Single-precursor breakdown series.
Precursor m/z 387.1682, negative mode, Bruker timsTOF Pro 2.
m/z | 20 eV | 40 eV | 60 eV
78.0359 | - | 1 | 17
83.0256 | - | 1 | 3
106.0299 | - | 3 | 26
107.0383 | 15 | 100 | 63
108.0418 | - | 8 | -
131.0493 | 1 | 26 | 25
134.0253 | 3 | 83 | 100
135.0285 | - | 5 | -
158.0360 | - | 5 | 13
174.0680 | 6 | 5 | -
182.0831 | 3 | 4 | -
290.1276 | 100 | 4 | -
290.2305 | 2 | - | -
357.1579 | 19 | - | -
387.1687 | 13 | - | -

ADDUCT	[M-H]-
FRAGMENTS	357.1579 C18H21N4O4-; 158.0360 C8H4N3O-; 134.0253 C7H4NO2-; 131.0493 C9H7O-; 106.0299 C6H4NO-; 78.0359 C5H4N-
FORMULA	C19H24N4O5
SMILES	Cc1nc(COc2ccc(NC(=O)C(C)NC(=O)C3CCOCC3)cc2)no1
